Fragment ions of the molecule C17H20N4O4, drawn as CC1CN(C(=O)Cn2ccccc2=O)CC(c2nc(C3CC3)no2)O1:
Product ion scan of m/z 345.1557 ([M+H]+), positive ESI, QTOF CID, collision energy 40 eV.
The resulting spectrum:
30-100%: m/z 108.045,136.040
5-30%: m/z 80.050
0-5%: m/z 78.035
